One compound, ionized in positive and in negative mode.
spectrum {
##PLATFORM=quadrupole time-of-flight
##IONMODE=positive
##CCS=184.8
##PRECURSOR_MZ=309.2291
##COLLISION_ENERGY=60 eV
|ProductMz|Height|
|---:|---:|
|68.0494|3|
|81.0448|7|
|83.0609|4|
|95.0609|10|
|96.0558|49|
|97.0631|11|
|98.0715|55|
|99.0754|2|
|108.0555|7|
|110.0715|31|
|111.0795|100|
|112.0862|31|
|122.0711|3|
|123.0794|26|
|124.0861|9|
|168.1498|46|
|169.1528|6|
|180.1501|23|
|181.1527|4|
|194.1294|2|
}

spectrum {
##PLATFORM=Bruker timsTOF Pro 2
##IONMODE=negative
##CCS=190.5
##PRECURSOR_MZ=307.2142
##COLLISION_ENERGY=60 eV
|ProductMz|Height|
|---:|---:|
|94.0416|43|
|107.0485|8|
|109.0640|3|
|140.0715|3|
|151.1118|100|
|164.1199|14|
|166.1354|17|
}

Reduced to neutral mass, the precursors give 308.2218 from 309.2291 as [M+H]+; 308.2215 from 307.2142 as [M-H]-.
1. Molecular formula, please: C16H28N4O2
2. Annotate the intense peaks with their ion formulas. from the [M+H]+ precursor, 180.1501 C10H18N3+; 168.1498 C9H18N3+; 110.0715 C5H8N3+; 98.0715 C4H8N3+; 96.0558 C4H6N3+
3. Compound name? N-({[3-(2,2-dimethylpropyl)-1-methyl-1H-pyrazol-5-yl]carbamoyl}methyl)-2,2-dimethylpropanamide
4. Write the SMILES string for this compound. Cn1nc(CC(C)(C)C)cc1NC(=O)CNC(=O)C(C)(C)C
